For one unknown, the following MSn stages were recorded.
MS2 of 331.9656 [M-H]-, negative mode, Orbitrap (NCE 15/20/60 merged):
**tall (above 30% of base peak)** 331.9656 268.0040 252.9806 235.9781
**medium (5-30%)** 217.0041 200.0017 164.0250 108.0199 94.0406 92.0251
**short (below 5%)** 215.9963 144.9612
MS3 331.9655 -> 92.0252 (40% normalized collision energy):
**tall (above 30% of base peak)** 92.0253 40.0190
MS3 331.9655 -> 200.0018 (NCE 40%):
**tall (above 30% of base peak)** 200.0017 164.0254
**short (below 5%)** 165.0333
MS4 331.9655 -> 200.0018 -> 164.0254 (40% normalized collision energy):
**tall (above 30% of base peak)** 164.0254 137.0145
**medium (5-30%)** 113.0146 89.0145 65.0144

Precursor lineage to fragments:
C11H8Cl2N3O3S- -(C7H6Cl2O3S)-> C4H2N3-
Formula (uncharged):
C11H9Cl2N3O3S
Tentative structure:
COc1nccnc1NS(=O)(=O)c1cccc(Cl)c1Cl
